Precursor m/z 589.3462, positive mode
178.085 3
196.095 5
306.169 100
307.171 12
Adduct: [2M+Na]+
Formula: C15H25NO4
Fragments: 306.169 C15H25NNaO4+; 196.095 C8H15NNaO3+; 178.085 C8H13NNaO2+
Groups: carboxylic acid; amide
Smiles: O=C(O)CCN(C(=O)C1CCCCC1)C1CCOCC1
Instrument: Bruker timsTOF Pro 2
Collision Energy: stepped 20/40/60 eV
Ccs: 243.3
